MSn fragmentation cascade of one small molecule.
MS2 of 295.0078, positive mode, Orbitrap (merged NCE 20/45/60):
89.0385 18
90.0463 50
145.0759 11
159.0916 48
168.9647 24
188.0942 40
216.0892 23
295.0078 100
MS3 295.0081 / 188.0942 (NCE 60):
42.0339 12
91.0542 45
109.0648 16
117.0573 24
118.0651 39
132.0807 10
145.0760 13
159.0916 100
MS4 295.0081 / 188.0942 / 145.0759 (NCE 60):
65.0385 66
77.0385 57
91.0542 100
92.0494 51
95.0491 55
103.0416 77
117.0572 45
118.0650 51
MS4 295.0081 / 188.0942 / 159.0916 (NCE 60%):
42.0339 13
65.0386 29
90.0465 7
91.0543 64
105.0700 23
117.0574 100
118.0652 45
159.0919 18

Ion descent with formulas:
C12H12BrN2O2+, minus CBrO gives C11H12N2O+, minus C2H3O gives C9H9N2+
C12H12BrN2O2+, minus CBrO gives C11H12N2O+, minus CHO gives C10H11N2+
adduct: [M+H]+
formula: C12H11BrN2O2
smiles: Cc1cc(Oc2nccn(C)c2=O)ccc1Br
